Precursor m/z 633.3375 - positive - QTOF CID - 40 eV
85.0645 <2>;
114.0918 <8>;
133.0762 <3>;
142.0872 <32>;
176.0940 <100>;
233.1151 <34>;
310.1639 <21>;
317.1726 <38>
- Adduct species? [2M+H]+
- What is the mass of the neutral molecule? 316.1648
- Assigned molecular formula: C15H20N6O2
- Enter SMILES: Cn1nnnc1-c1cccc(NC(=O)CNC(=O)C(C)(C)C)c1
